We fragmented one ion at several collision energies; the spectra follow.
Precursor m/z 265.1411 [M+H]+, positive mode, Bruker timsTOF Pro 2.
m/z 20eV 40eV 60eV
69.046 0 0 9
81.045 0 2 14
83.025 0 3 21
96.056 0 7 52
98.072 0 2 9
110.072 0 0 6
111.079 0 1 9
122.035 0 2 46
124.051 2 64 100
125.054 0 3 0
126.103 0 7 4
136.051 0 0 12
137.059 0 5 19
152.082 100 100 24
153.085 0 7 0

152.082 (C7H10N3O+) rules the low-energy spectrum, and 124.051 (C5H6N3O+) rules the high-energy one.
FORMULA	C11H16N6O2
SMILES	CCc1cc(NC(=O)NCc2nc(C)no2)n(C)n1
